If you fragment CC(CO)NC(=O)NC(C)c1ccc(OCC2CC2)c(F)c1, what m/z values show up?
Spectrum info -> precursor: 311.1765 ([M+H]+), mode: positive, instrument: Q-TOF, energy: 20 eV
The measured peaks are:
311.1766 5
193.1028 100
145.0976 3
139.0561 90
119.0823 10
76.0759 33
